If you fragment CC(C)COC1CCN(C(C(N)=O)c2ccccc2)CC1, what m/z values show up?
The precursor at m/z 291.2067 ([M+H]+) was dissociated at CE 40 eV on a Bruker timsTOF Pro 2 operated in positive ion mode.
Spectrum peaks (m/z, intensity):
peakList <- data.frame(masses = c(79.055, 91.055, 106.066, 134.061, 160.113, 172.112, 190.123, 246.186),
  heights = c(12, 22, 100, 27, 9, 9, 27, 16),
  ion = c("C6H7+", "C7H7+", "C7H8N+", "C8H8NO+", "C11H14N+", "C12H14N+", "C12H16NO+", "C16H24NO+"))
